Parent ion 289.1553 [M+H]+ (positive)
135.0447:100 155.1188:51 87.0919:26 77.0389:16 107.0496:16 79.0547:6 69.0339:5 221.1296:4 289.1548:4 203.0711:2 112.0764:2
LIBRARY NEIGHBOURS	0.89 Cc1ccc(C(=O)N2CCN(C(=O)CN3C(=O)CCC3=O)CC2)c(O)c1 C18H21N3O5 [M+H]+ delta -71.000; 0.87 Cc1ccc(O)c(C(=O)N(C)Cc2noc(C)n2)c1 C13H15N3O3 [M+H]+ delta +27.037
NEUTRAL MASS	288.1474
CANDIDATE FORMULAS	C9H20N8OS (-0.2 ppm), C7H22FN6O3P (+1.8 ppm), C16H20N2O3 (+2.2 ppm); 20 CHNOPSFCl formulas within 10 ppm
FORMULA	C16H20N2O3
SMILES	Cc1ccc(O)c(C(=O)N2CCN(C(=O)C3CC3)CC2)c1
INSTRUMENT	Bruker timsTOF Pro 2
COLLISION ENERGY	stepped 20/40/60 eV
CCS	171.9
